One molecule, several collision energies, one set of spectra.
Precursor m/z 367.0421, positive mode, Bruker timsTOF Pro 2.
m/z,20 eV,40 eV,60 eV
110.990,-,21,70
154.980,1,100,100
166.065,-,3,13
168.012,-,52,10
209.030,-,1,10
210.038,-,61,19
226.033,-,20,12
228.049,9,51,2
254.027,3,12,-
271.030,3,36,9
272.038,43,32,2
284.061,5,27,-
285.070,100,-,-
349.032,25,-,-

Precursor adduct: [M+H]+
Formula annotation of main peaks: 349.032 C15H13N2O4S2+, 272.038 C14H10NO3S+, 271.030 C14H9NO3S+, 254.027 C14H8NO2S+, 228.049 C13H10NOS+, 226.033 C13H8NOS+, 210.038 C13H8NS+, 168.012 C7H6NO2S+
Formula: C15H14N2O5S2
Q: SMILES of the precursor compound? CNS(=O)(=O)c1ccc2c(c1)N(C(=O)c1ccc(C(=O)O)s1)CC2
